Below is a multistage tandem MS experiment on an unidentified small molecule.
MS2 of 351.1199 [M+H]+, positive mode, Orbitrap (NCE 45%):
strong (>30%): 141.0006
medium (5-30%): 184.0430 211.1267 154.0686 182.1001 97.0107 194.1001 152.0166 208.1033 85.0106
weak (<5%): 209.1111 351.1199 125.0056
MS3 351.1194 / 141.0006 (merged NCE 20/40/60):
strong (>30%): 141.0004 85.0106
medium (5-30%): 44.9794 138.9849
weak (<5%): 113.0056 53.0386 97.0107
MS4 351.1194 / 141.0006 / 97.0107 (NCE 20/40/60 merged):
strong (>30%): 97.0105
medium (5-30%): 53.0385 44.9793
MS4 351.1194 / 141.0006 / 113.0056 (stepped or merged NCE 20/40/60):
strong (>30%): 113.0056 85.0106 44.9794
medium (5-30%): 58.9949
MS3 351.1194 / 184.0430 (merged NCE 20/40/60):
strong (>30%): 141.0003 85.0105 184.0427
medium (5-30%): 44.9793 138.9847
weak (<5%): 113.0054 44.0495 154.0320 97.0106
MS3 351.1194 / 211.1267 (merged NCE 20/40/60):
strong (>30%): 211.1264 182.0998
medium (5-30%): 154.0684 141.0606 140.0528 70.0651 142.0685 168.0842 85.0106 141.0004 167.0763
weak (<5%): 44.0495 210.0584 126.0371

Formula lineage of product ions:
C17H23N2O2S2+, minus C11H18N2S gives C6H5O2S+, minus CO2 gives C5H5S+
C17H23N2O2S2+, minus C11H18N2S gives C6H5O2S+, minus CO gives C5H5OS+
C17H23N2O2S2+, minus C9H13NS gives C8H10NO2S+
C17H23N2O2S2+, minus C6H4O2S gives C11H19N2S+
1. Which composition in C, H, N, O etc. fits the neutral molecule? C17H22N2O2S2
2. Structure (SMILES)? CC(C)c1csc(C2CCCN(Cc3ccsc3C(=O)O)C2)n1
